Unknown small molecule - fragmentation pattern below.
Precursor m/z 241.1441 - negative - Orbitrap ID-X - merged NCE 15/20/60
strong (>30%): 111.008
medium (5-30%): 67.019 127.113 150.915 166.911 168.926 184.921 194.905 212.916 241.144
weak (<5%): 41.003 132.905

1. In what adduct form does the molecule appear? [M-H]-
2. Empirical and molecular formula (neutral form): C13H22O4
3. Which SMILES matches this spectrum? C=C(CC(=O)OCCCCCCCC)C(=O)O
4. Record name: 4-Octyl Itaconate
